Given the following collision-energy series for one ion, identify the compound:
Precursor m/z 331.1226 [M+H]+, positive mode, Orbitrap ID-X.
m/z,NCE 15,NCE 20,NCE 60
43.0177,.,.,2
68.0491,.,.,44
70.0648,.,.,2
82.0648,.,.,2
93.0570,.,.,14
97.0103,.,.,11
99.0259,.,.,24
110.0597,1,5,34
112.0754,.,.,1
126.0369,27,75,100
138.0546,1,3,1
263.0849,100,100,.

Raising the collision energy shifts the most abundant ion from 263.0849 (C13H15N2O2S+) to 126.0369 (C6H8NS+).
{"formula": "C16H18N4O2S", "smiles": "Cc1noc(C)c1CC(=O)NCC(c1cccs1)n1cccn1"}
